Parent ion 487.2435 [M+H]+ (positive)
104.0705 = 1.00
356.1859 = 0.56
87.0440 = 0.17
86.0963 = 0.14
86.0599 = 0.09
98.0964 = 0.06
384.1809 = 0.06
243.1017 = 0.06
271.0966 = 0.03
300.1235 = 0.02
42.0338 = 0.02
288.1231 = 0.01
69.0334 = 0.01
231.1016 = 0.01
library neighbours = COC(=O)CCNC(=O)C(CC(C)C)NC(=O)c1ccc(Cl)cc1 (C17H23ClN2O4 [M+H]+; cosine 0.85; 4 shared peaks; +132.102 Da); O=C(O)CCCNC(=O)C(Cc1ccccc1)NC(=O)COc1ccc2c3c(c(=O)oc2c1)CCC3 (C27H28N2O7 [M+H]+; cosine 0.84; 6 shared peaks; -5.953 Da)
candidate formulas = C23H38ClF3O5 (+0.5 ppm), C26H34N2O7 (-0.8 ppm), C17H36F2N8O2S2 (-1.7 ppm); 100 CHNOPSFCl formulas within 5 ppm
formula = C26H34N2O7
diagnostic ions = 86.0963 = leucine/isoleucine immonium
smiles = C1CCCc2c1c1ccc(OCC(=O)NC(CC(C)C)C(=O)NCCCC(=O)O)c(C)c1oc2=O
name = EiM07-17383
instrument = Orbitrap ID-X
collision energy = 30% (normalized)
